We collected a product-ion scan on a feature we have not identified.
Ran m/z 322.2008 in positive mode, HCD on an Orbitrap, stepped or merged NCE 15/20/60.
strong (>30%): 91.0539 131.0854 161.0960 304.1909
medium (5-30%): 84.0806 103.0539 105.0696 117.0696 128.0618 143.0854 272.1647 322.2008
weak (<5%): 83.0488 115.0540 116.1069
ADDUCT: [M+H]+
FORMULA: C18H27NO4
SMILES: COCCC(C)(O)CNC(=O)C1(c2ccccc2)CCOCC1
NAME: N-(2-hydroxy-4-methoxy-2-methylbutyl)-4-phenyloxane-4-carboxamide
